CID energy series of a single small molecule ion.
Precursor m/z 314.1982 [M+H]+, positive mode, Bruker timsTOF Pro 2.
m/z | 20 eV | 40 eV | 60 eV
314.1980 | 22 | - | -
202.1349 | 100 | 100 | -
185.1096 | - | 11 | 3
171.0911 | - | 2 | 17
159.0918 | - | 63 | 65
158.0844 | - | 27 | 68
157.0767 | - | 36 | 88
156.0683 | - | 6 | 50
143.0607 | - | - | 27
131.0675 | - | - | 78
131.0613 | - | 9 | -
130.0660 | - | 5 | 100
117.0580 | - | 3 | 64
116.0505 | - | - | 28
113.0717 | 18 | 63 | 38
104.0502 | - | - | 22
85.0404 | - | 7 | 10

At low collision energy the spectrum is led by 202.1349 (C12H16N3+); at high energy, 130.0660 (C9H8N+) takes over.
1. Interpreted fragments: 202.1349 C12H16N3+, 185.1096 C12H13N2+, 171.0911 C11H11N2+, 159.0918 C10H11N2+, 158.0844 C10H10N2+, 157.0767 C10H9N2+, 156.0683 C10H8N2+, 143.0607 C9H7N2+
2. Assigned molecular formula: C17H23N5O
3. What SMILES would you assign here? O=C(NC1CCNC1)N1CCN(c2cccc3[nH]ccc23)CC1
